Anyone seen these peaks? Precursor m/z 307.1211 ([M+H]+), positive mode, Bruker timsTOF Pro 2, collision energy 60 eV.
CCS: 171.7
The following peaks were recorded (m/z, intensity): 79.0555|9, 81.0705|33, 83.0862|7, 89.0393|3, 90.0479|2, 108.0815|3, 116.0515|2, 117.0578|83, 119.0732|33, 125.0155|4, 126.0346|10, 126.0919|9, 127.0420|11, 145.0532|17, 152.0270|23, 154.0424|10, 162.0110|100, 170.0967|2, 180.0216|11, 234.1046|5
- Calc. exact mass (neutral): 306.1135
- Proposed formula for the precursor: C16H20ClN2O2+
- For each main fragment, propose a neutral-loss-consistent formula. 180.0216 C9H7ClNO+, 162.0110 C9H5ClN+, 154.0424 C8H9ClN+, 152.0270 C8H7ClN+, 127.0420 C9H5N+, 119.0732 C8H9N+, 117.0578 C8H7N+, 81.0705 C6H9+
- m/z 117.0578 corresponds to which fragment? C8H7N+
- Which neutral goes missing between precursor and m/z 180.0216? C7H13NO
- Formula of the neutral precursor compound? C16H19ClN2O2
- Hydrogen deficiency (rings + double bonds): 8
- List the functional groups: amide; benzene ring; aryl chloride
- Elucidated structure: NC(=O)C1CCCC(C(=O)N2CCc3cc(Cl)ccc32)C1
